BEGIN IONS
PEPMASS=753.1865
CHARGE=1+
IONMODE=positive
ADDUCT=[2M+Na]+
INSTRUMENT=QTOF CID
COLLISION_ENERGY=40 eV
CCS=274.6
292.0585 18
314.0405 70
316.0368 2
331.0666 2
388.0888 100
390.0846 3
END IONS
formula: C15H19N5O2S2
